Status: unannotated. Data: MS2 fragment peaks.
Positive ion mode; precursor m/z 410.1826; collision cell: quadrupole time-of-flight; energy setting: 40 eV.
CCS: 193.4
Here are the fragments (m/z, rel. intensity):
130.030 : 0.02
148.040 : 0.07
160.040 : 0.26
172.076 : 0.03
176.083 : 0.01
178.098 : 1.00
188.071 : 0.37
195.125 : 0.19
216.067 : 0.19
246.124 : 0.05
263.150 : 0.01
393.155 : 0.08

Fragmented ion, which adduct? [M+H]+. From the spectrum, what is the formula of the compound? C21H23N5O4. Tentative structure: NC(=O)c1cc(C2CCCN(C(=O)CCCN3C(=O)c4ccccc4C3=O)C2)n[nH]1.
